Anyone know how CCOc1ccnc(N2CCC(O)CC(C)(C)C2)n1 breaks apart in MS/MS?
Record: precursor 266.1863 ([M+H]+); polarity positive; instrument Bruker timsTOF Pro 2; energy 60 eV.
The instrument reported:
70.0296 14 C3H4NO+
79.0548 4 C6H7+
81.0455 3 C4H5N2+
82.0293 37
95.0242 100 C4H3N2O+
112.0510 6
124.0510 47 C5H6N3O+
136.0512 3 C6H6N3O+
138.0668 13 C6H8N3O+
150.0672 12 C7H8N3O+
164.0819 3 C8H10N3O+
Ion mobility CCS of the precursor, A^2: 161.6
